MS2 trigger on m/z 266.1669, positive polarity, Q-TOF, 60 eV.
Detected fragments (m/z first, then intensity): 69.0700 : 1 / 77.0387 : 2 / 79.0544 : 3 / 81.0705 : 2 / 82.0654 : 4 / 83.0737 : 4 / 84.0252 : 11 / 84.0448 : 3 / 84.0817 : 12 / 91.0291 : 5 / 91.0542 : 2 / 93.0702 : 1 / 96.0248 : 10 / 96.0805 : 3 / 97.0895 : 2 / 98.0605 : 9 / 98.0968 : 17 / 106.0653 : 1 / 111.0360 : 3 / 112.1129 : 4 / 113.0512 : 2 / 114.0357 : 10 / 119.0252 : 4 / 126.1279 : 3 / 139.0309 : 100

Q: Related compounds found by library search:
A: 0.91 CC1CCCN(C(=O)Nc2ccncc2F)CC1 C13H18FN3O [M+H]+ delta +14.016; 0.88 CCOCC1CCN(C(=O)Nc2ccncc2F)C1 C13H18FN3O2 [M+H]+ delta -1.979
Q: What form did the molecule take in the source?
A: [M+H]+
Q: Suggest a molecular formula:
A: C14H20FN3O
Q: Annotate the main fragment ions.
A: 139.0309 C6H4FN2O+; 112.1129 C7H14N+; 98.0968 C6H12N+; 98.0605 C5H8NO+; 96.0248 C5H3FN+; 91.0291 C5H3N2+; 84.0817 C5H10N+; 82.0654 C5H8N+
Q: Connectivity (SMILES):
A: C1CC(CC)CCN(C(=O)Nc2ccncc2F)C1
